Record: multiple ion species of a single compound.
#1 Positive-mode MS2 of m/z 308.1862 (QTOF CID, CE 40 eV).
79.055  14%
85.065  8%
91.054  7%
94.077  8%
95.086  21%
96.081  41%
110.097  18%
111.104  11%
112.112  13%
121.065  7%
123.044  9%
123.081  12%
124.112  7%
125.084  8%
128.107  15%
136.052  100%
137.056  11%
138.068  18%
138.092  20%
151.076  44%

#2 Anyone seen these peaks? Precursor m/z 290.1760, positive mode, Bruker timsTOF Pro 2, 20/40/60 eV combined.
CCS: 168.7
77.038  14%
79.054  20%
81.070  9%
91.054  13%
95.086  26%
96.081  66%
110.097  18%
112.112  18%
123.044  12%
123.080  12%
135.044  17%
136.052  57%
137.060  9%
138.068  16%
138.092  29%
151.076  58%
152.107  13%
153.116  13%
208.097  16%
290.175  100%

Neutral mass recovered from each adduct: 307.1789 from 308.1862 as [M+H]+; 307.1793 from 290.1760 as [M+H-H2O]+.
Question: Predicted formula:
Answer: C17H25NO4
Question: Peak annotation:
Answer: from the [M+H]+ precursor, 151.076 C9H11O2+, 138.092 C8H12NO+, 136.052 C8H8O2+, 96.081 C6H10N+, 95.086 C7H11+
Question: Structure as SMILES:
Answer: COc1cc(C)ccc1OCC(=O)N1CCCC(C)(O)CC1
Question: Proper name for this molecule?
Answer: 1-(4-hydroxy-4-methylazepan-1-yl)-2-(2-methoxy-4-methylphenoxy)ethan-1-one
